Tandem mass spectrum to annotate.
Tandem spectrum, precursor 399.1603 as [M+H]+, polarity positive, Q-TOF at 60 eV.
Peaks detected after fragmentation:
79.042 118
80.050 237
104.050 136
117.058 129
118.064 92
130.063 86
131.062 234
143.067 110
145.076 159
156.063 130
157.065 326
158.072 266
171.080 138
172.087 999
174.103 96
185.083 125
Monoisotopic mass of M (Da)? 398.1525
Calculated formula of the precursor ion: C19H23N6O2S+
Annotate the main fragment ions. 185.083 C10H9N4+, 174.103 C10H12N3+, 172.087 C10H10N3+, 158.072 C9H8N3+, 145.076 C9H9N2+, 131.062 C8H7N2+, 80.050 C5H6N+, 79.042 C5H5N+
Annotate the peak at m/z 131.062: C8H7N2+
Identify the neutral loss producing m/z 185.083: C9H14N2O2S
What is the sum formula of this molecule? C19H22N6O2S
Double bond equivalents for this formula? 12
Can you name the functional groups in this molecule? tertiary amine, sulfonamide, pyridine, piperazine, pyrazole
Best-matching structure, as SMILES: N1(Cc2cn(C)nc2-c2ccncc2)CCN(S(=O)(=O)c2cccnc2)CC1
